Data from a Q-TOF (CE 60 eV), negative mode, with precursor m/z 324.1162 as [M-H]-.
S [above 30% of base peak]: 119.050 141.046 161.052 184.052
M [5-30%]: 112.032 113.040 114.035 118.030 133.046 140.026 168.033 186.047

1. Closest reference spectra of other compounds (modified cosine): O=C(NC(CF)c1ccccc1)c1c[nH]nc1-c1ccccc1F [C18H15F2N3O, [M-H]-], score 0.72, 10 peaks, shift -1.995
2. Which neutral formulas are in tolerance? C12H22Cl2FN5 (-0.5 ppm), C18H16FN3O2 (+2.5 ppm), C10H21ClFN7S (-5.2 ppm), C9H20ClN7O4 (-9.4 ppm), C23H16FN (-9.8 ppm); 48 CHNOPSFCl formulas within 10 ppm
3. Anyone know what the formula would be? C18H16FN3O2
4. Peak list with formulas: 186.047 C10H5FN3-; 184.052 C10H6N3O-; 168.033 C10H4N2O-; 161.052 C9H6FN2-; 141.046 C9H5N2-; 119.050 C8H7O-; 118.030 C7H4NO-
5. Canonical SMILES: CC(NC(=O)c1c[nH]nc1-c1ccccc1F)c1cccc(O)c1
